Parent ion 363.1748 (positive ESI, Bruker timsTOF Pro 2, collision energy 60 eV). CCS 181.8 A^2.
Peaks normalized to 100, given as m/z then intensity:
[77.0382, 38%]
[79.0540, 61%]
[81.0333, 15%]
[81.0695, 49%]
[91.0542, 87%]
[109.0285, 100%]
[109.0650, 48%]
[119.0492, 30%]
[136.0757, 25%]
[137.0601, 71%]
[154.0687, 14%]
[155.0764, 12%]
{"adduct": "[M+H]+", "neutral_mass": "362.1664", "candidate_formulas": "C24H23FO2 (-1.9 ppm), C19H26N2O3S (+3.1 ppm), C15H26N2O8 (-3.8 ppm), C15H30Cl2F2N2O (-7.7 ppm), C11H25ClF2N6O3 (+8.4 ppm); 71 CHNOPSFCl formulas within 10 ppm", "formula": "C19H26N2O3S", "precursor_ion": "C19H27N2O3S+", "fragments": "137.0601 C8H9O2+, 136.0757 C8H10NO+, 119.0492 C8H7O+, 109.0650 C7H9O+, 91.0542 C7H7+, 81.0695 C6H9+, 79.0540 C6H7+, 77.0382 C6H5+", "groups": "amide; morpholine; furan; thiazole", "smiles": "C(C)(C)(C)c1csc(C2CN(C(=O)c3occc3C(C)C)CCO2)n1"}
